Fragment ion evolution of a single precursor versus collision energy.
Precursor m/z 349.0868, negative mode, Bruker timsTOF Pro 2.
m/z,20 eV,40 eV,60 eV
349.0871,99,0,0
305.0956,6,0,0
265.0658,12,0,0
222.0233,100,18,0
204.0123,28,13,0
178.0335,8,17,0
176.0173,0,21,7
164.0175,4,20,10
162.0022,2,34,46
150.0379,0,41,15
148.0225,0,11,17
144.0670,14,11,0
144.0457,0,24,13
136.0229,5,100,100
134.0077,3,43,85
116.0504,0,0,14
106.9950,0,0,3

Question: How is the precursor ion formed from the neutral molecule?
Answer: [M-H]-
Question: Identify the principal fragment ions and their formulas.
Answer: 265.0658 C12H13N2O3S-, 204.0123 C10H6NO2S-, 178.0335 C9H8NOS-, 176.0173 C9H6NOS-, 164.0175 C8H6NOS-, 162.0022 C8H4NOS-, 150.0379 C8H8NS-, 148.0225 C8H6NS-
Question: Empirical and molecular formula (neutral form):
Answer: C16H18N2O5S
Question: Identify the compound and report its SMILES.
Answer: O=C(O)CC1CN(C(=O)CN2C(=O)CSc3ccccc32)CCO1
